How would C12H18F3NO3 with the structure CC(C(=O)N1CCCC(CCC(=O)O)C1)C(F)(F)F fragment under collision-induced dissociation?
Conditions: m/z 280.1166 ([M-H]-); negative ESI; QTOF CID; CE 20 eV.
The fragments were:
low abundance [≤ 5 %] at m/z 161.042.
less abundant [5–30 %] at m/z 176.108, 177.112, 220.099.
abundant [> 30 %] at m/z 240.109, 260.109.
Ion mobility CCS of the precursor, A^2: 167.9
